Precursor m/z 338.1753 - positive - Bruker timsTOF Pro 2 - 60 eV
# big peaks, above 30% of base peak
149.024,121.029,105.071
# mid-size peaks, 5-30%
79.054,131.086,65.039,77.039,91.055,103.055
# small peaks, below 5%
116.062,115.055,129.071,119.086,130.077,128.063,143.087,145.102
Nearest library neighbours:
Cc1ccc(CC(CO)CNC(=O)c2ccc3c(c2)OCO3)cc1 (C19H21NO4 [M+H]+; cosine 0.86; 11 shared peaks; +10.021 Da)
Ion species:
[M+H]+
Mass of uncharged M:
337.1678
Candidate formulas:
C21H23NO3 (+0.7 ppm), C14H23N7OS (-1.4 ppm), C15H29Cl2N3O (-2.2 ppm), C14H28FN3OS2 (+6.6 ppm); 36 CHNOPSFCl formulas within 10 ppm
Formula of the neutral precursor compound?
C21H23NO3
Structure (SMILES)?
Cc1ccc(CC2CCCN(C(=O)c3ccc4c(c3)OCO4)C2)cc1
